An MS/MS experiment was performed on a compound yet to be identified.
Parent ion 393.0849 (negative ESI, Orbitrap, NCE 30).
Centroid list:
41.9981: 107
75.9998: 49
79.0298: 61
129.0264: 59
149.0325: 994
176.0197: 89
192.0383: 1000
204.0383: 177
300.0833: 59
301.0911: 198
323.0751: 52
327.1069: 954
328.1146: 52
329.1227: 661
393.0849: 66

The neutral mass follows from [M-H]- as 393.0849 + 1.0073 = 394.0922 Da.
Elemental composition C14H17F3N4O4S (-0.2 ppm, RDBE 7), picked from 99 formulas within 5 ppm.
Key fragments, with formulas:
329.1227 C14H16F3N4O2-, loss of sulfur dioxide (O2S)
327.1069 C14H14F3N4O2-, loss of H2O2S
301.0911 C12H12F3N4O2-, loss of C2H4O2S
192.0383 C9H4F2N3-, loss of C5H12FNO4S
149.0325 C5H4F3N2-, loss of C9H12N2O4S
79.0298 C4H3N2-, loss of C10H13F3N2O4S
41.9981 CNO-, loss of C13H16F3N3O3S; cyanate
Product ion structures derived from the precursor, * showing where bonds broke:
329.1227 *CCC(C(=O)NC)C1(*)CN(C(=O)c2n[nH]c(C(F)(F)F)c2C)C1
327.1069 *CCC(C(=O)NC)C1(*)CN(C(=O)c2n[nH]c(C(F)(F)F)c2C)C1
301.0911 *C(C(=O)NC)C1(*)CN(C(=O)c2n[nH]c(C(F)(F)F)c2C)C1
149.0325 *c1n[nH]c(C(F)(F)F)c1C
Everything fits C12(CN(C(=O)c3n[nH]c(C(F)(F)F)c3C)C1)C(C(=O)NC)CCS2(=O)=O, a C14H17F3N4O4S molecule.
